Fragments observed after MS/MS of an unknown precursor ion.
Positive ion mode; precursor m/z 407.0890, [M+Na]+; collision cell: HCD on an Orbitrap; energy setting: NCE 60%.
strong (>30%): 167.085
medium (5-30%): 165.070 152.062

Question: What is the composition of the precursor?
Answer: C24H16NaO5+
Question: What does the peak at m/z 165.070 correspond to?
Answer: C13H9+
Question: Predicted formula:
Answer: C24H16O5
Question: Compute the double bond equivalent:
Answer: 17
Question: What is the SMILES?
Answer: O=C(c1ccccc1)C(OC(=O)c1cc2ccccc2oc1=O)c1ccccc1
Question: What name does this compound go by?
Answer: 2-oxo-1,2-diphenylethyl 2-oxo-2H-chromene-3-carboxylate
